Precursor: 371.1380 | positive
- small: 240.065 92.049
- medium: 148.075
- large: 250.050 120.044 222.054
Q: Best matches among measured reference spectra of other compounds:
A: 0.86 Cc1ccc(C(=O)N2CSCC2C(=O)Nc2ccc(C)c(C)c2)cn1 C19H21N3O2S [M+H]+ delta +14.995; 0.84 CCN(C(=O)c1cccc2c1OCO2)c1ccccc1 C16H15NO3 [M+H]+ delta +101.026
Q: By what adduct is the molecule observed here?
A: [M+H-H2O]+
Q: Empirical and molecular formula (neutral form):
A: C23H20N2O4
Q: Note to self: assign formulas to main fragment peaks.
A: 250.050 C15H8NO3+, 240.065 C14H10NO3+, 222.054 C14H8NO2+, 148.075 C9H10NO+, 120.044 C7H6NO+
Q: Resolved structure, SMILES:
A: CCN(C(=O)c1cccc(NC(=O)c2ccccc2C(=O)O)c1)c1ccccc1
Q: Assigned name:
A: 2-({3-[(ETHYLANILINO)CARBONYL]ANILINO}CARBONYL)-BENZOIC ACID
Q: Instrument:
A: Orbitrap ID-X
Q: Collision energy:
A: 45% (normalized)
